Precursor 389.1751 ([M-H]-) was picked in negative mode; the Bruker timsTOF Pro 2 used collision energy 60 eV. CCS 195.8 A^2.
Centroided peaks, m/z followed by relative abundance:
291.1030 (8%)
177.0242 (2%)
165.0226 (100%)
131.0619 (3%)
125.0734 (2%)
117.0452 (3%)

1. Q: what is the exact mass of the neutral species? 390.1823
2. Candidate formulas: C20H27ClN4O2 (+0.3 ppm), C11H31N6O5PS (+2.4 ppm), C12H25F3N6O5 (-3.8 ppm), C14H29ClF2N4O4 (-5.5 ppm); 97 CHNOPSFCl formulas within 10 ppm
3. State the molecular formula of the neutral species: C20H27ClN4O2
4. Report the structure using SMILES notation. C1CCN(C(=O)CC(C)(C)C)C1C(=O)NCc1nc2cccc(Cl)c2n1C
